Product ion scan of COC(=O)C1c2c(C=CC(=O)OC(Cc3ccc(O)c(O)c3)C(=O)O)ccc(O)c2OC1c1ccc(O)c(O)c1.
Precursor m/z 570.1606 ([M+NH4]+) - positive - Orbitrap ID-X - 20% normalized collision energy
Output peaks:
ProductMz: 153.0545 181.0497 245.0443 253.0494 295.0604 323.0550 327.0861 355.0808
I: 11 12 4 8 22 18 7 100
